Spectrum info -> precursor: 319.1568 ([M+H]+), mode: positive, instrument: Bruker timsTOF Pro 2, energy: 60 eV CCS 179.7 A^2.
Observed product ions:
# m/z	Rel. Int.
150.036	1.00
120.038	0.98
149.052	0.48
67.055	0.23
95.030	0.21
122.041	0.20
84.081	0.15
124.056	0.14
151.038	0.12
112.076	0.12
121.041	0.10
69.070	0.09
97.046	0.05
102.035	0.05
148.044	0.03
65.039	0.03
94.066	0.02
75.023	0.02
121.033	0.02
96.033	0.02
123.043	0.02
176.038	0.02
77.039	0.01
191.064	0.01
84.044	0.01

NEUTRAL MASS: 318.1492
FORMULA: C16H19FN4O2
RDBE: 9
SMILES: c1(C(NC(=O)C2CCC(N)C2)c2noc(C)n2)ccccc1F
NAME: 3-amino-N-[(2-fluorophenyl)(5-methyl-1,2,4-oxadiazol-3-yl)methyl]cyclopentane-1-carboxamide
